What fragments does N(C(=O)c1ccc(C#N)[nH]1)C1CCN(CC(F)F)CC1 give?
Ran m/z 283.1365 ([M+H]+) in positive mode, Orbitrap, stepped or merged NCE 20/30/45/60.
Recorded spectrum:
picco 55.0540 int. 31 <C4H7+>; picco 56.0493 int. 8 <C3H6N+>; picco 67.0540 int. 4 <C5H7+>; picco 74.0397 int. 5 <C3H5FN+>; picco 92.0303 int. 9 <C3H4F2N+>; picco 94.0460 int. 18 <C3H6F2N+>; picco 119.0238 int. 4 <C6H3N2O+>; picco 120.0617 int. 12 <C5H8F2N+>; picco 148.0931 int. 100 <C7H12F2N+>; picco 165.1198 int. 35 <C7H15F2N2+>; picco 202.0975 int. 8 <C11H12N3O+>; picco 283.1368 int. 41 <C13H17F2N4O+>
